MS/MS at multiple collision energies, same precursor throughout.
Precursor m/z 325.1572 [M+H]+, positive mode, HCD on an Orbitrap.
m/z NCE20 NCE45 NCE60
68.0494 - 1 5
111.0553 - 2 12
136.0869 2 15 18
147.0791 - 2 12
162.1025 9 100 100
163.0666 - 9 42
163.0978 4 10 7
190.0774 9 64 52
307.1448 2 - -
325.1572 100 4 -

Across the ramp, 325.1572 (C17H18FN6+) is the base peak at the low end and 162.1025 (C9H12N3+) at the high end.
Which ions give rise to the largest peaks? 190.0774 C10H9FN3+, 163.0978 C8H11N4+, 162.1025 C9H12N3+, 136.0869 C7H10N3+
Chemical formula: C17H17FN6
Give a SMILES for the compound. Cc1ccnc(N2CCN(c3ncnc4cc(F)ccc34)CC2)n1
